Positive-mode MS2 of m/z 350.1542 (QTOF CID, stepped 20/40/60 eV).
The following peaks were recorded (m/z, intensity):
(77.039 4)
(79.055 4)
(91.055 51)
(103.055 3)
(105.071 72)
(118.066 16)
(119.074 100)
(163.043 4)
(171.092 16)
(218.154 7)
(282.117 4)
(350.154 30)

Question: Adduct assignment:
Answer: [M+H]+
Question: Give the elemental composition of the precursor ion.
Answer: C17H24N3O3S+
Question: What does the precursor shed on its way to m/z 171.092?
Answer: C6H13NO3S
Question: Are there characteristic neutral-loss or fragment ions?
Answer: 91.055 = benzyl/tropylium; 77.039 = phenyl
Question: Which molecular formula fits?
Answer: C17H23N3O3S
Question: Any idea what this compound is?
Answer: 1-(oxan-4-yl)-N-({4-[(1H-pyrazol-1-yl)methyl]phenyl}methyl)methanesulfonamide
Question: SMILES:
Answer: O=S(=O)(CC1CCOCC1)NCc1ccc(Cn2cccn2)cc1
